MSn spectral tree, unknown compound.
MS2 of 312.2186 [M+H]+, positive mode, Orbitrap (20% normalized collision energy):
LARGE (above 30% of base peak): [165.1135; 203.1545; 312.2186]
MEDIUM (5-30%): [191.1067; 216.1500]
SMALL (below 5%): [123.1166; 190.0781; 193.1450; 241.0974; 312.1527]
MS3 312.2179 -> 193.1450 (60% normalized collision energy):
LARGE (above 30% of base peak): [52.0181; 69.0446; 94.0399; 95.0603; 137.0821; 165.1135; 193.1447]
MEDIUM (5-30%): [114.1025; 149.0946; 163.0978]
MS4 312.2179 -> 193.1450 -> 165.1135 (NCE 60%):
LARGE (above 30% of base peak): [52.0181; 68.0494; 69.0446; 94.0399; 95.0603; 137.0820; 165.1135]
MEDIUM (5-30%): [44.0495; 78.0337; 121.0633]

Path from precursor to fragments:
C18H26N5+ -(C8H9N)-> C10H17N4+ -(C2H4)-> C8H13N4+
Chemical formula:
C18H25N5
Proposed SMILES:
CCNc1ccnc(N2CCN(CCc3ccccc3)CC2)n1
